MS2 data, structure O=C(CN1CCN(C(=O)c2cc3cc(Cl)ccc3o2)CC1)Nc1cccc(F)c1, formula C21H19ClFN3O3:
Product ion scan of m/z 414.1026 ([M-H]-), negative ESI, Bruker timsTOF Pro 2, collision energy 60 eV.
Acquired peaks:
mz <- c(90.034, 110.042, 115.019, 150.035, 150.996)
intensity <- c(3, 40, 17, 4, 100)
ion <- c("C6H4N-", "C6H5FN-", "C8H3O-", NA, "C8H4ClO-")
CCS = 207.1
